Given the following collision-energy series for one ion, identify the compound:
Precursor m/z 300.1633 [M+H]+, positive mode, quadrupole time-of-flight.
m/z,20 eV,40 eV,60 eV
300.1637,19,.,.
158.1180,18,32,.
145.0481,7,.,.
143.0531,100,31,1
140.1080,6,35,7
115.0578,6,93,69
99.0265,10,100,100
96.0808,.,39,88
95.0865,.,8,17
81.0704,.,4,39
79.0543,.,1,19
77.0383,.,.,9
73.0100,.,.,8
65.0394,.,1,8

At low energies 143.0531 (C7H11OS+) dominates the spectrum; 99.0265 (C5H7S+) does so at high energies.
1. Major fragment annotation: 158.1180 C8H16NO2+; 143.0531 C7H11OS+; 140.1080 C8H14NO+; 115.0578 C6H11S+; 99.0265 C5H7S+; 96.0808 C6H10N+; 95.0865 C7H11+; 81.0704 C6H9+
2. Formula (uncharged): C15H25NO3S
3. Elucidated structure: O=C(O)CCC1CCCN(C(=O)CC2CCSCC2)C1
